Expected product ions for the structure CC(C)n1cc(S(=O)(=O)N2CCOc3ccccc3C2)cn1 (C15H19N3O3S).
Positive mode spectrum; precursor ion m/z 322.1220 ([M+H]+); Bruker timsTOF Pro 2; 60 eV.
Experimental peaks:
Large (30-100%)	77.0386, 105.0699, 107.0493, 130.9911
Medium (5-30%)	79.0545, 83.0241, 91.0544, 93.0703, 103.0542, 118.0649, 120.0447, 121.0652, 148.0756
Small (0-5%)	67.0293, 68.0368, 132.9880, 133.0650, 174.0337
CCS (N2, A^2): 167.6
